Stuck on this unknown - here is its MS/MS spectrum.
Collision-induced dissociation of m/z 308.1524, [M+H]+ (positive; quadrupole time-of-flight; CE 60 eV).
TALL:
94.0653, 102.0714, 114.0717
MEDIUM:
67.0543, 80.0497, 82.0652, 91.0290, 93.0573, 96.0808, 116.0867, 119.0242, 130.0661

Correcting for [M+H]+, the parent compound comes out at 308.1524 - 1.0073 = 307.1451 Da.
Of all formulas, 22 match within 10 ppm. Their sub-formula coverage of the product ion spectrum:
C11H19F2N5O3 -1.5 ppm, 89%
C14H18FN5O2 +2.2 ppm, 100%
C9H19ClFN9 +5.0 ppm, 93%
C13H22FNO6 +6.5 ppm, 89%
C9H16F3N9 -9.6 ppm, 90%
Fragment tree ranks C14H18FN5O2 first (+2.2 ppm, RDBE 8).
Peak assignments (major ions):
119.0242 C6H3N2O+, loss of C8H16FN3O
114.0717 C6H9FN+, loss of C8H10N4O2
102.0714 C5H9FN+, loss of C9H10N4O2
96.0808 C6H10N+, loss of C8H9FN4O2
94.0653 C6H8N+, loss of C8H11FN4O2
82.0652 C5H8N+, loss of C9H11FN4O2
80.0497 C5H6N+, loss of C9H13FN4O2
Parts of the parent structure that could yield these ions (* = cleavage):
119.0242 *C(=O)c1cc(C#N)c[nH]1
114.0717 *CC1CC(F)CN1C*
With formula C14H18FN5O2, the structure that explains the spectrum is c1[nH]c(C(=O)N(C)CC2CC(F)CN2CC(N)=O)cc1C#N.
